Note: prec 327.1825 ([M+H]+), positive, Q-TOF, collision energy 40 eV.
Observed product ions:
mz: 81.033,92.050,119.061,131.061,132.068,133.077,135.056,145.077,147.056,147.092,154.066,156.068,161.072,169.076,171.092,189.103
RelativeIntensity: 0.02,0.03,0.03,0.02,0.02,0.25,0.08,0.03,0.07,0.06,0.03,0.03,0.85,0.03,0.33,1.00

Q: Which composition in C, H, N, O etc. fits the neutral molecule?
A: C18H22N4O2
Q: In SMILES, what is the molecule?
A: COc1ncc(C)cc1NC(=O)c1cccnc1N1CCCCC1
